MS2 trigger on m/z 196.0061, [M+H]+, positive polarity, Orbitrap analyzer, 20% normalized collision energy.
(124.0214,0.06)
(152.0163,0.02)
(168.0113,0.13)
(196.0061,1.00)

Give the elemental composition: C8H5NO3S. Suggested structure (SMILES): c1cocc1-c1ncc(C(=O)O)s1.
